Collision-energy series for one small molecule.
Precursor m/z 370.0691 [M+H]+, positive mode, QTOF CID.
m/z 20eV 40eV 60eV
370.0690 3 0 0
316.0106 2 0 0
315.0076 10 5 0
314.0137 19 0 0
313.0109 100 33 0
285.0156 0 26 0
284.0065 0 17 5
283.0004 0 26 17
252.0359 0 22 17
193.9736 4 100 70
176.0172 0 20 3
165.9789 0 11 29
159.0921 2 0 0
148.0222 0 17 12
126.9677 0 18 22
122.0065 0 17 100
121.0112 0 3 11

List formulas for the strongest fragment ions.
313.0109 C15H9N2O2S2+, 285.0156 C14H9N2OS2+, 284.0065 C14H8N2OS2+, 283.0004 C14H7N2OS2+, 193.9736 C8H4NOS2+, 165.9789 C7H4NS2+
Which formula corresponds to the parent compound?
C18H15N3O2S2
Structure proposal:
c1sc(-c2cccs2)nc1C(=O)Nc1cccc(C(=O)NC2CC2)c1
